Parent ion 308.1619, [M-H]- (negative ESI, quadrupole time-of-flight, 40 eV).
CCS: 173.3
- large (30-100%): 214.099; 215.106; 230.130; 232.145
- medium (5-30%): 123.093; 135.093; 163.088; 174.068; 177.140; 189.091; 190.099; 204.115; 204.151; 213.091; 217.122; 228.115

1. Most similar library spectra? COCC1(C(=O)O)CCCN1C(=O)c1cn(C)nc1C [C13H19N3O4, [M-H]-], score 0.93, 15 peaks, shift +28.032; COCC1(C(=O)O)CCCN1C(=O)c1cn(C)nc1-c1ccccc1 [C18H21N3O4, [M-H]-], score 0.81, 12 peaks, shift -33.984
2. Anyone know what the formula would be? C15H23N3O4
3. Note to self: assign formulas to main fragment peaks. 232.145 C13H18N3O-; 230.130 C13H16N3O-; 228.115 C13H14N3O-; 214.099 C12H12N3O-; 204.115 C11H14N3O-; 174.068 C9H8N3O-; 163.088 C9H11N2O-; 123.093 C7H11N2-
4. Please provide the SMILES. COCC1(C(=O)O)CCCN1C(=O)c1cn(C)nc1C(C)C
5. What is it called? 2-(methoxymethyl)-1-[1-methyl-3-(propan-2-yl)-1H-pyrazole-4-carbonyl]pyrrolidine-2-carboxylic acid
